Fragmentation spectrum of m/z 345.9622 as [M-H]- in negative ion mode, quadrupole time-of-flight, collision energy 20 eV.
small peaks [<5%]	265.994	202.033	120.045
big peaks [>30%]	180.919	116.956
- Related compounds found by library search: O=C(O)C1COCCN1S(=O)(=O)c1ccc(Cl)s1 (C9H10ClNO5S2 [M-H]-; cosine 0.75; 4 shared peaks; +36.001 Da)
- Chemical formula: C12H10ClNO5S2
- Assign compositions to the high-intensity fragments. 265.994 C11H8NO3S2-; 180.919 C4H2ClO2S2-; 116.956 C4H2ClS-
- Structural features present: carboxylic acid; phenol; sulfonamide; benzene ring; thiophene; aryl chloride
- Proposed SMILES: O=C(O)C(NS(=O)(=O)c1sccc1Cl)c1ccc(O)cc1
